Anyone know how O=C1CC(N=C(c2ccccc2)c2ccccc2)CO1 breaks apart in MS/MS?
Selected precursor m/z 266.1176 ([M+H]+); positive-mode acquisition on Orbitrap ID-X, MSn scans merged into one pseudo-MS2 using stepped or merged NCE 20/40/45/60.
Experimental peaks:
strong (>30%): 193.089 [C14H11N+] 208.112 [C15H14N+] 220.112 [C16H14N+] 266.118 [C17H16NO2+]
medium (5-30%): 89.038 [C7H5+] 90.046 91.054 103.054 104.049 [C7H6N+] 115.054 [C9H7+] 130.065 [C9H8N+] 164.062 [C13H8+] 165.070 [C13H9+] 192.081 [C14H10N+] 194.096 [C14H12N+] 238.123 [C16H16NO+]
weak (<5%): 85.028 [C4H5O2+] 105.070 202.078 [C16H10+]
